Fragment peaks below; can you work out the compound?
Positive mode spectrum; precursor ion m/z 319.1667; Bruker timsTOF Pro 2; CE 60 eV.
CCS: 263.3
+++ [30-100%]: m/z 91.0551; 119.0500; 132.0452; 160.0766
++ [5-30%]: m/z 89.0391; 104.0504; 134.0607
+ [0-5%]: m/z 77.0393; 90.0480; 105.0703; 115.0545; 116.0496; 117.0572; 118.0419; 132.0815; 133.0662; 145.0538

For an [M+H]+ ion, the uncharged species has mass 319.1667 - 1.0073 = 318.1594 Da.
33 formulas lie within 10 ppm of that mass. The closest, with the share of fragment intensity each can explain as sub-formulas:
C18H18N6 +0.4 ppm, 66%
C15H19FN6O -3.2 ppm, 100%
C17H22N2O4 +4.6 ppm, 100%
C17H23ClN4 -5.3 ppm, 100%
Fragments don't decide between C17H22N2O4 and C17H23ClN4 here. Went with C17H22N2O4 (+4.6 ppm, RDBE 8).
Peak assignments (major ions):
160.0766 C10H10NO+, loss of C7H13NO3
134.0607 C8H8NO+, loss of C9H15NO3
132.0452 C8H6NO+, loss of C9H17NO3
119.0500 C8H7O+, loss of C9H16N2O3
104.0504 C7H6N+, loss of C10H17NO4
91.0551 C7H7+, loss of C10H16N2O4; benzyl/tropylium
89.0391 C7H5+, loss of C10H18N2O4
Fragment-to-structure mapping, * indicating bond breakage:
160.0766 *C(C)N1Cc2ccccc2C1=O
134.0607 *N1Cc2ccccc2C1=O
132.0452 *N1Cc2ccccc2C1=O
119.0500 *Cc1ccccc1C(*)=O
Identity: (2S)-4-methyl-2-[(2S)-2-(1-oxo-2,3-dihydro-1H-isoindol-2-yl)propanamido]pentanoic acid, C17H22N2O4, structure CC(C)CC(NC(=O)C(C)N1Cc2ccccc2C1=O)C(=O)O.
